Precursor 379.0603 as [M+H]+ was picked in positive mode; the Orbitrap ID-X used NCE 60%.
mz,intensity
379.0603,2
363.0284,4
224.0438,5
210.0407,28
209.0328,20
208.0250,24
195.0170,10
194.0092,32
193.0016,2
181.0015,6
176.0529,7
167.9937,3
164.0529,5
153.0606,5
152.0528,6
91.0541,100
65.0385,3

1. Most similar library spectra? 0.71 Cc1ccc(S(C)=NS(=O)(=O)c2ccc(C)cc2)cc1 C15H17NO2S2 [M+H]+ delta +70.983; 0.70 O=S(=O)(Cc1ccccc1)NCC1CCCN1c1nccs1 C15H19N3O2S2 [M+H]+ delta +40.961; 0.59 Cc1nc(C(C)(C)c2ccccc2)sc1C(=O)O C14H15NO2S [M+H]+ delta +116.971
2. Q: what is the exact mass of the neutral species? 378.0530
3. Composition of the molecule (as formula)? C17H18N2O2S3
4. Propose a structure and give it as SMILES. c1sc(S(=O)(=O)NCc2ccccc2)cc1-c1nc(C(C)C)cs1
5. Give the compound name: N-BENZYL-4-[4-(PROPAN-2-YL)-1,3-THIAZOL-2-YL]THIOPHENE-2-SULFONAMIDE
